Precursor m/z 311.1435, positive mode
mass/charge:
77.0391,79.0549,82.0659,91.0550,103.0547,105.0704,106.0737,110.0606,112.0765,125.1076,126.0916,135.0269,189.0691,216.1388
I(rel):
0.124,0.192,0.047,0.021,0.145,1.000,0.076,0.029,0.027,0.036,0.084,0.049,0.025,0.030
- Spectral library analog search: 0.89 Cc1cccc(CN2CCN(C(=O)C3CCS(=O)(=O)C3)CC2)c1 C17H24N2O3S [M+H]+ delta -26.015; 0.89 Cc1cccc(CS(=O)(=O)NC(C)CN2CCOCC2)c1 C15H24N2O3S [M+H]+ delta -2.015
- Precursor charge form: [M+H]+
- What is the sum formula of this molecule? C15H22N2O3S
- Can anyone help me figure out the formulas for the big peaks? 126.0916 C7H12NO+; 125.1076 C7H13N2+; 105.0704 C8H9+; 103.0547 C8H7+; 82.0659 C5H8N+; 79.0549 C6H7+; 77.0391 C6H5+
- Substructure-indicative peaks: 91.0550 = benzyl/tropylium; 77.0391 = phenyl
- Structure, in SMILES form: CCc1ccccc1S(=O)(=O)NCC1CCN(C)C(=O)C1
- Which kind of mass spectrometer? Bruker timsTOF Pro 2
- Collision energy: 40 eV
